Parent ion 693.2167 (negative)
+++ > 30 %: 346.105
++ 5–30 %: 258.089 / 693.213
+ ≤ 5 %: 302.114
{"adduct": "[2M-H]-", "formula": "C16H17N3O6", "fragments": "346.105 C16H16N3O6-; 258.089 C13H12N3O3-", "groups": "carboxylic acid; amide; benzene ring; morpholine; pyrimidine", "smiles": "CCn1c(=O)[nH]c2cc(C(=O)N3CCOC(C(=O)O)C3)ccc2c1=O", "instrument": "Bruker timsTOF Pro 2", "collision_energy": "stepped 20/40/60 eV", "ccs": "238.2"}
